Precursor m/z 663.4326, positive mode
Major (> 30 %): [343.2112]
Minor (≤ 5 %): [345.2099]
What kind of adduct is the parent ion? [2M+Na]+. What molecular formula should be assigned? C17H28N4O2. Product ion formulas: 343.2112 C17H28N4NaO2+. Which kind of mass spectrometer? Bruker timsTOF Pro 2. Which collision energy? 20 eV. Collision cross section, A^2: 246.4.
